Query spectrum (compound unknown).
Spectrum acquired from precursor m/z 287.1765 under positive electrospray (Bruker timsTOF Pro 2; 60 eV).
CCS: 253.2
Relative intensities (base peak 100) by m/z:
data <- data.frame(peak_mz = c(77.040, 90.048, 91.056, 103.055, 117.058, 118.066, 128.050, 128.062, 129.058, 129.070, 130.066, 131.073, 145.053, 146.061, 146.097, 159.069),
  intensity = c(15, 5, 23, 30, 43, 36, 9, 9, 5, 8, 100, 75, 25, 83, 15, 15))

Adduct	[M+H]+
Neutral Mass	286.1681
Fragments	146.061 C9H8NO+, 131.073 C9H9N+, 130.066 C9H8N+, 118.066 C8H8N+, 117.058 C8H7N+
Diagnostic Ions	130.066 = indolylmethyl (quinolinium); 77.040 = phenyl
Formula	C17H22N2O2
Rdbe	8
Smiles	CCOc1cccc2[nH]cc(CC(=O)N3CC(CC)C3)c12
Name	2-(4-ethoxy-1H-indol-3-yl)-1-(3-ethylazetidin-1-yl)ethan-1-one
